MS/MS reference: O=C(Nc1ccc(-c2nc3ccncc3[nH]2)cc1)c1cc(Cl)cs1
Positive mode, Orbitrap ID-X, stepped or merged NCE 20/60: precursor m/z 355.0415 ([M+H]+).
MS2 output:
BIG PEAKS:
183.0792,184.0871,210.0902,212.0820,237.0773,355.0412
MID-SIZE PEAKS:
144.9510,209.0824
